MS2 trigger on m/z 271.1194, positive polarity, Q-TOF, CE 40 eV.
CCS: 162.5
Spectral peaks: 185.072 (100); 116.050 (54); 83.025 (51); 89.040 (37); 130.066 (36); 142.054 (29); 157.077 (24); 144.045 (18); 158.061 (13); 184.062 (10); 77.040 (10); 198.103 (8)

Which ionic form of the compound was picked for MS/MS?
[M+H]+
Which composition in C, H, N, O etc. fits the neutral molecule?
C14H14N4O2
Structural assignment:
COCc1noc(-c2cc(C)n(-c3ccccc3)n2)n1
